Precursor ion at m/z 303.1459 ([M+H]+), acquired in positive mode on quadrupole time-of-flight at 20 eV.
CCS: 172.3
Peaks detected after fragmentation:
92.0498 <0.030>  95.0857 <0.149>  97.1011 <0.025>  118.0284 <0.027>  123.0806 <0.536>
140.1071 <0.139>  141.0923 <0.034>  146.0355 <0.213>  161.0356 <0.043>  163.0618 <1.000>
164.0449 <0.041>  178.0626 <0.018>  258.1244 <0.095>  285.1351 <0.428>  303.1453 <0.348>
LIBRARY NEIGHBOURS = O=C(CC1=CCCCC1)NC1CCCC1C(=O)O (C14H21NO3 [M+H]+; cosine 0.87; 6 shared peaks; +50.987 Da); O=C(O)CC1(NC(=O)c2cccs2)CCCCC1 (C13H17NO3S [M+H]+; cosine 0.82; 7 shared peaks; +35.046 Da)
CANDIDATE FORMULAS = C8H24ClN6O2P (-0.2 ppm), C15H18N4O3 (+2.4 ppm), C14H23ClN2O3 (-3.6 ppm), C10H19ClN8O (+5.3 ppm), C10H24FN2O5P (-6.8 ppm); 32 CHNOPSFCl formulas within 10 ppm
FORMULA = C15H18N4O3
FRAGMENTS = 285.1351 C15H17N4O2+, 163.0618 C7H7N4O+, 146.0355 C7H4N3O+, 123.0806 C8H11O+, 95.0857 C7H11+
SMILES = CC1(NC(=O)c2ccc3[nH]nnc3c2)CCCCC1C(=O)O
